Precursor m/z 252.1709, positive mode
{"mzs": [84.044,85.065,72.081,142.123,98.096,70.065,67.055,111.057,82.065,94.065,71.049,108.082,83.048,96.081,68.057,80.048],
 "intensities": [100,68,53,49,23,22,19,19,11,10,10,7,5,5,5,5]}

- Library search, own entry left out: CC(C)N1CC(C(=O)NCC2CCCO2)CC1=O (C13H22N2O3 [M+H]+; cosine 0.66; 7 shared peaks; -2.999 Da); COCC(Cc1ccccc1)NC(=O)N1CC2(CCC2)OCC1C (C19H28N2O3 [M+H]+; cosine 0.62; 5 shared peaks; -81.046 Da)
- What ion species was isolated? [M+H]+
- Formula: C13H21N3O2
- Annotate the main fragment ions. 142.123 C8H16NO+; 111.057 C5H7N2O+; 98.096 C6H12N+; 85.065 C5H9O+; 84.044 C4H6NO+; 72.081 C4H10N+; 70.065 C4H8N+; 67.055 C5H7+
- Precursor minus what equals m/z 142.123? C5H6N2O
- Degree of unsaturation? 5
- Structural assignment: Cc1cc(O)nc(C(C)N(C)CC2CCCO2)n1
- Which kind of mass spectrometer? Bruker timsTOF Pro 2
- Energy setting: 60 eV
- Collision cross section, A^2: 157.0
